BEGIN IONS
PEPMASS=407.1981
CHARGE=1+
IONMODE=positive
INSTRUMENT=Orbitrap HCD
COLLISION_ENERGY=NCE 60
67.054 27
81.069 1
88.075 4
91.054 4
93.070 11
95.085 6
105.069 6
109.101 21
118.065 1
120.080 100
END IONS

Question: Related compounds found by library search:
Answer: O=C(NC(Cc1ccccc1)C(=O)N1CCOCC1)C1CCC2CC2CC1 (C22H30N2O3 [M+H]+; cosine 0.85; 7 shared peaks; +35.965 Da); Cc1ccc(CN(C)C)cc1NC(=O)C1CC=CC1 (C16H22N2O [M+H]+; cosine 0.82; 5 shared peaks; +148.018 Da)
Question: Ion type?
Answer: [M+H]+
Question: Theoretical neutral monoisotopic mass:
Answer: 406.1926
Question: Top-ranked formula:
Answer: C21H30N2O4S
Question: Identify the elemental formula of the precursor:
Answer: C21H31N2O4S+
Question: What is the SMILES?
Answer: O=C(CC1CC2CCC1C2)NCc1ccccc1CS(=O)(=O)N1CCOCC1
